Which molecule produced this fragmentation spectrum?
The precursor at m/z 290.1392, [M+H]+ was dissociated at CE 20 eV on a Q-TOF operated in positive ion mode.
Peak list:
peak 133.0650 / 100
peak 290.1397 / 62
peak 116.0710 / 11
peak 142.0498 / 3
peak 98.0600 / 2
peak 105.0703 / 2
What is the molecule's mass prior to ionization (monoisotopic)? 289.1314. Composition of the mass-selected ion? C16H20NO4+. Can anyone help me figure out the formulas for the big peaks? 133.0650 C9H9O+; 116.0710 C5H10NO2+. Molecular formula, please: C16H19NO4. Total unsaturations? 8. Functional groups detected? carboxylic acid; amide; benzene ring; pyrrolidine. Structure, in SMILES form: O=C(O)C1CCN(C(=O)CC2OCCc3ccccc32)C1.
